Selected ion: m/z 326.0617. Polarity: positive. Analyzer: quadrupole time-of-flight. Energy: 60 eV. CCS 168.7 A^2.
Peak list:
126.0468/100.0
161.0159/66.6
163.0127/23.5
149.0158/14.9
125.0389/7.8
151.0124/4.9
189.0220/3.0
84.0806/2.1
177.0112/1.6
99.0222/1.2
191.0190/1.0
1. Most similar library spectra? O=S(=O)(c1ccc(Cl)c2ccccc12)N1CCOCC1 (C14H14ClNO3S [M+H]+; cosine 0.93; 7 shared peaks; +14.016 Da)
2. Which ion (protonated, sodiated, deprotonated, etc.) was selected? [M+H]+
3. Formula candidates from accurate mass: C15H16ClNO3S (+1.5 ppm), C14H5F2N7O (+6.3 ppm), C10H16FN3O4S2 (-6.8 ppm), C12H20ClNO3S2 (-8.9 ppm), C8H17ClFNO9 (-9.7 ppm); 84 CHNOPSFCl formulas within 10 ppm
4. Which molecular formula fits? C15H16ClNO3S
5. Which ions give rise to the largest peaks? 161.0159 C10H6Cl+, 126.0468 C10H6+, 125.0389 C10H5+
6. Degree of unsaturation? 8
7. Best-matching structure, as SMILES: O=S(=O)(NCC1CCCO1)c1ccc(Cl)c2ccccc12
